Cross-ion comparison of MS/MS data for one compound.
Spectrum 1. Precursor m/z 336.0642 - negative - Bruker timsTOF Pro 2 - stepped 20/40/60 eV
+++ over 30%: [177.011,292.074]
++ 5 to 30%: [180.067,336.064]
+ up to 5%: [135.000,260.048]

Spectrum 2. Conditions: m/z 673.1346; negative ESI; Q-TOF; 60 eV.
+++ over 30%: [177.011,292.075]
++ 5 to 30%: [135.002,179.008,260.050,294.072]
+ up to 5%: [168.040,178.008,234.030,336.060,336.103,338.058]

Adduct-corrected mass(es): 337.0715 from 336.0642 as [M-H]-, 337.0709 from 673.1346 as [2M-H]-.
What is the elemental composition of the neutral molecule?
C16H16ClNO5
What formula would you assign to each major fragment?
from the [M-H]- precursor, 292.074 C15H15ClNO3-, 260.048 C14H11ClNO2-, 180.067 C9H10NO3-, 177.011 C10H6ClO-
Report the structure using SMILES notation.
COCCN(CC(=O)O)C(=O)c1ccc(-c2ccccc2Cl)o1
